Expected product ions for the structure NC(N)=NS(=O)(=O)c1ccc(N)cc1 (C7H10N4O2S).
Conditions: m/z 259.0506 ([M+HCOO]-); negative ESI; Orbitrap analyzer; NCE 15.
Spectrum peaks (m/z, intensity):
data = {44.9978: 8, 171.0228: 4, 213.0444: (100, "C7H9N4O2S-")}
